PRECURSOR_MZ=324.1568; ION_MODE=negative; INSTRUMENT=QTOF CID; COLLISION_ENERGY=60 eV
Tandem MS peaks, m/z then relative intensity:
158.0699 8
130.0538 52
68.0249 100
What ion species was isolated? [M-H]-
Formulas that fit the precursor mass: C15H29ClFNOS (-0.5 ppm), C13H25F2N3O2S (+1.6 ppm), C16H19N7O (-3.2 ppm), C14H28ClNO5 (-4.7 ppm), C13H28FN3OS2 (-5.2 ppm); 31 CHNOPSFCl formulas within 10 ppm
Molecular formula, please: C16H19N7O
Fragment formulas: 130.0538 C8H6N2-, 68.0249 C2H2N3-
Give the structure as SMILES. NC(=O)c1ncn(C2CCCN(Cc3cccc4cn[nH]c34)C2)n1
